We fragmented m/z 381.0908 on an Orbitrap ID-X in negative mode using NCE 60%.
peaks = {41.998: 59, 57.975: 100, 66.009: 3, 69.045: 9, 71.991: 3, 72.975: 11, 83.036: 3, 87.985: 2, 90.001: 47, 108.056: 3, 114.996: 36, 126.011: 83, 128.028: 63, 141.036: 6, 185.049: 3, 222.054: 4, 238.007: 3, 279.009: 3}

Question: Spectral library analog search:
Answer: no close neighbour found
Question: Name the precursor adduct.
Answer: [M-H]-
Question: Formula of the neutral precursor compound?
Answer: C15H19ClN6O2S
Question: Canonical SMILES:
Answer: CCn1c(CNc2cccc(Cl)c2)nnc1SCC(=O)NC(=O)NC
